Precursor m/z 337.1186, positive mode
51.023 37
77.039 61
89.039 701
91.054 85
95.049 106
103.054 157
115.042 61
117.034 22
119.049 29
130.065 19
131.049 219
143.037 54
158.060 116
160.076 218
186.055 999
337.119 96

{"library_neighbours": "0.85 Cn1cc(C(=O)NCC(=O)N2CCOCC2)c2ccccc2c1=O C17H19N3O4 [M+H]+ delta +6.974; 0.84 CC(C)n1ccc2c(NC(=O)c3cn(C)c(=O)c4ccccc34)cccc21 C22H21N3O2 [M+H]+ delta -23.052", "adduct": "[M+H]+", "formula": "C19H16N2O4", "precursor_ion": "C19H17N2O4+", "diagnostic_ions": "77.039 = phenyl", "rdbe": "13", "smiles": "Cn1cc(C(=O)Nc2ccc3c(c2)OCCO3)c2ccccc2c1=O", "name": "CeMMEC1", "instrument": "Orbitrap ID-X, MSn scans merged into one pseudo-MS2", "collision_energy": "merged NCE 20/40/45/60"}
